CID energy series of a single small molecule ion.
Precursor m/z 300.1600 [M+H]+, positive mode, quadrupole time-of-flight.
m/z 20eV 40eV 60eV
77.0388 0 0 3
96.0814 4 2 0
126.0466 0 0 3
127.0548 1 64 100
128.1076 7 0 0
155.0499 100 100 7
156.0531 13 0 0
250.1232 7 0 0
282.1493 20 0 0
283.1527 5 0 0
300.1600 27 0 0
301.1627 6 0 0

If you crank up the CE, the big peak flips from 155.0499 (C11H7O+) to 127.0548 (C10H7+).
{"formula": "C18H21NO3", "smiles": "COCC1(O)CCN(C(=O)c2ccc3ccccc3c2)CC1"}
